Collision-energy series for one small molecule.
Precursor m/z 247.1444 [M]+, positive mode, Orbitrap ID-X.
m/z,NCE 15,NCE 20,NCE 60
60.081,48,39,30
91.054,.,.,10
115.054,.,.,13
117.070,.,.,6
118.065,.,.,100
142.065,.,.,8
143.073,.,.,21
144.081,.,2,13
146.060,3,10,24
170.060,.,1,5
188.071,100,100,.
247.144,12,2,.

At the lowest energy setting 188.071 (C11H10NO2+) is the base peak; at the highest, 118.065 (C8H8N+) is.
Which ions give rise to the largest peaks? 188.071 C11H10NO2+, 144.081 C10H10N+, 143.073 C10H9N+, 118.065 C8H8N+, 115.054 C9H7+, 60.081 C3H10N+
Identify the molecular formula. C14H19N2O2+
Origin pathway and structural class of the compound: Alkaloids; Tryptophan alkaloids; Simple indole alkaloids
Proposed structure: c1[nH]c2ccccc2c1CC(C(=O)O)[N+](C)(C)C
Give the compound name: Hypaphorine
